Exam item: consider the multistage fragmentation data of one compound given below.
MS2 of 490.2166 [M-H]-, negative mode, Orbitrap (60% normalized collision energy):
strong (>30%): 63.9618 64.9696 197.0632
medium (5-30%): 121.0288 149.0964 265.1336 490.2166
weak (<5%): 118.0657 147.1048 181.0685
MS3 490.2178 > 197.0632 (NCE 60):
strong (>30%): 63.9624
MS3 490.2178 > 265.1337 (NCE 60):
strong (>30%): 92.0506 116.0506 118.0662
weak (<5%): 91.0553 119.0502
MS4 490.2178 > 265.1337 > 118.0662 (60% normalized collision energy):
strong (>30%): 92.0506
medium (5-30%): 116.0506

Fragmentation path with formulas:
C28H32N3O3S- -(C18H19N3O)-> C10H13O2S-
C28H32N3O3S- -(C11H15NO2S)-> C17H17N2O- -(C9H9NO)-> C8H8N-
formula: C28H33N3O3S
smiles: CC(C)(C)c1ccc(S(=O)(=O)NCc2ccc(C(=O)N3CCN(c4ccccc4)CC3)cc2)cc1
